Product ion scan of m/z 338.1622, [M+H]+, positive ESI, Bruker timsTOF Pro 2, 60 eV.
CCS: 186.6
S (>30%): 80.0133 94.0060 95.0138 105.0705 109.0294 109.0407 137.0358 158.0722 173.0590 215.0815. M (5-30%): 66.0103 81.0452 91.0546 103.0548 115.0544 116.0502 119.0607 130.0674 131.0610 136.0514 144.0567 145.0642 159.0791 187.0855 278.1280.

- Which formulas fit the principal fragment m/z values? 137.0358 C6H5N2O2+, 136.0514 C6H6N3O+, 109.0407 C5H5N2O+, 105.0705 C8H9+, 103.0548 C8H7+, 91.0546 C7H7+, 81.0452 C4H5N2+, 80.0133 C4H2NO+
- Formula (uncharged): C18H19N5O2
- Canonical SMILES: Cc1ccccc1CCc1cc(NC(=O)c2ccc(=O)n(C)n2)[nH]n1
